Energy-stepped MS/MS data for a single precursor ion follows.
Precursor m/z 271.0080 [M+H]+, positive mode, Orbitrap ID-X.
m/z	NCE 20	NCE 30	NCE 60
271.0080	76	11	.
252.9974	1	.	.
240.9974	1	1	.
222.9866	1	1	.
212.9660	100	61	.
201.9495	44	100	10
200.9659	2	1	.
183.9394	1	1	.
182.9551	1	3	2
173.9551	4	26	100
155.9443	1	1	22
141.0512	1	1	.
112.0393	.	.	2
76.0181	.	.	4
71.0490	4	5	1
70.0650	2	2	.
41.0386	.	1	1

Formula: C10H11BrN2O2
Smiles: O=C(c1ccc(Br)cn1)N1CC(CO)C1
